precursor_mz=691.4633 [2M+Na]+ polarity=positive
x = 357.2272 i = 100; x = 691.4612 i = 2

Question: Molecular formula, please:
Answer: C18H30N4O2
Question: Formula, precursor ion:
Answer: C36H60N8NaO4+
Question: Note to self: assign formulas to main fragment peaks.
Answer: 357.2272 C18H30N4NaO2+
Question: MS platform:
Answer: Bruker timsTOF Pro 2
Question: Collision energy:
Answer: 20 eV
Question: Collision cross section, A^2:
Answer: 280.0
